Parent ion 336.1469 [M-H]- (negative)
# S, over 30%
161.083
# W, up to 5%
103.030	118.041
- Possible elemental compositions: C18H19N5O2 (+0.9 ppm), C15H28FNO2S2 (-1.1 ppm), C10H23F4N5OS (-5.2 ppm), C13H25FN3O4P (-7.4 ppm), C15H29ClNO3P (-9.4 ppm); 38 CHNOPSFCl formulas within 10 ppm
- Predicted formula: C18H19N5O2
- Exercise: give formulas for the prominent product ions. 161.083 C8H9N4-, 118.041 C6H4N3-
- Assigned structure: N#Cc1cccnc1NCCNC(=O)NC1c2ccccc2CC1O
- Instrument: Bruker timsTOF Pro 2
- Which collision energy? stepped 20/40/60 eV
- Collision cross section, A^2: 179.5
